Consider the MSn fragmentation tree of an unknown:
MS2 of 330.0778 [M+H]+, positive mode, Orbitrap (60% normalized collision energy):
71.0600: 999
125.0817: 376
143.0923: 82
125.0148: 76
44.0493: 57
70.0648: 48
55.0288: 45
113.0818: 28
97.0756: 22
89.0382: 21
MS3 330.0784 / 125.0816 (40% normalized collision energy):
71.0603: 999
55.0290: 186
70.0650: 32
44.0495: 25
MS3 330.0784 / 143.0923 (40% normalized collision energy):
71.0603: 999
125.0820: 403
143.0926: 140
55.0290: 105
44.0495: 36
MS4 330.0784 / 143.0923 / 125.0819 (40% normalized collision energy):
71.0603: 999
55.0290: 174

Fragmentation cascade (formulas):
C12H17ClN5O2S+, minus C7H8ClNO2S gives C5H9N4+
FORMULA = C12H16ClN5O2S
SMILES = Cc1cc(S(=O)(=O)NCc2nc(N(C)C)n[nH]2)ccc1Cl
